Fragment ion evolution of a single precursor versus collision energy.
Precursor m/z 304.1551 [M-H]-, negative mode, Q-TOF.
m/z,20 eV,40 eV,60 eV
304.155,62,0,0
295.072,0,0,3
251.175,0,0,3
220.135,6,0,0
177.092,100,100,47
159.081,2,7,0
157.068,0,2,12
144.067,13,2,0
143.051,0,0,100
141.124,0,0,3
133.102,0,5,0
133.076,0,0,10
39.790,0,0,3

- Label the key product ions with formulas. 157.068 C11H9O-, 144.067 C6H10NO3-, 143.051 C10H7O-
- Empirical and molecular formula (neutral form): C17H23NO4
- Structure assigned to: 2-{4-[3-(2-methylphenyl)butanoyl]morpholin-2-yl}acetic acid
- SMILES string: Cc1ccccc1C(C)CC(=O)N1CCOC(CC(=O)O)C1
